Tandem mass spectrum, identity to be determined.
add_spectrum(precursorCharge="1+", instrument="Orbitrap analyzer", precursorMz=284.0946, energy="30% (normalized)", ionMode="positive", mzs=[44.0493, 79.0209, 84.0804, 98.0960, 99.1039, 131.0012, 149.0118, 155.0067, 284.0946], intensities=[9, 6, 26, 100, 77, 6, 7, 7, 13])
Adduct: [M+H]+
Formula: C13H17NO4S
Smiles: CC1CCN(S(=O)(=O)c2ccc(C(=O)O)cc2)CC1
